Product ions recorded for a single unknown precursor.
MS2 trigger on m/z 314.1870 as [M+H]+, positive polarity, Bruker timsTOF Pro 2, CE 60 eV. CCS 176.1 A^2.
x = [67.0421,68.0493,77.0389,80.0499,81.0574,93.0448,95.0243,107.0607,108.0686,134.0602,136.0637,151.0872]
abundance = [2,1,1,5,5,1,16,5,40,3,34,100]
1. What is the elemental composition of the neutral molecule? C18H23N3O2
2. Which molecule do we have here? 4-(3-tert-butyl-1H-pyrazole-5-carbonyl)-2,7-dimethyl-3,4-dihydro-2H-1,4-benzoxazine
3. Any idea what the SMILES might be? Cc1ccc2c(c1)OC(C)CN2C(=O)c1cc(C(C)(C)C)n[nH]1
